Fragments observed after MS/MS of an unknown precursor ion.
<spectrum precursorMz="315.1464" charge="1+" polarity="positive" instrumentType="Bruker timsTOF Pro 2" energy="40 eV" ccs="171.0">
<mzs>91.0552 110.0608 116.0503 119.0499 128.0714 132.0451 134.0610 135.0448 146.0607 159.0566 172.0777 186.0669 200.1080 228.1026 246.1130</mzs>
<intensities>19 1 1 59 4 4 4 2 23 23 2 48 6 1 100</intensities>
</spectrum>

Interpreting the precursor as [M+H]+ gives M = 315.1464 - 1.0073, i.e. 314.1391 Da.
The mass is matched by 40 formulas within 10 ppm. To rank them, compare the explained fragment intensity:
C13H19FN4O4 +0.3 ppm, 100%
C16H18N4O3 +3.9 ppm, 100%
C9H15FN10O2 +8.8 ppm, 100%
C9H18N10OS +1.7 ppm, 99%
C12H22F3N2O2P +6.4 ppm, 99%
Parsimony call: C16H18N4O3 (+3.9 ppm, RDBE 10) beats C13H19FN4O4, which covers the fragments equally but needs more heteroatom kinds.
Reading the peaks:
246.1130 C14H16NO3+, loss of C2H3N3
200.1080 C13H14NO+, loss of C3H5N3O2
186.0669 C10H8N3O+, loss of C6H11NO2
146.0607 C9H8NO+, loss of C7H11N3O2
134.0610 C8H8NO+, loss of C8H11N3O2
132.0451 C8H6NO+, loss of C8H13N3O2
128.0714 C6H10NO2+, loss of C10H9N3O
119.0499 C8H7O+, loss of C8H12N4O2
91.0552 C7H7+, loss of C9H12N4O3; benzyl/tropylium
Best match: O=C(O)C1CCCN(C(=O)c2ccccc2Cn2cncn2)C1 [C16H18N4O3]
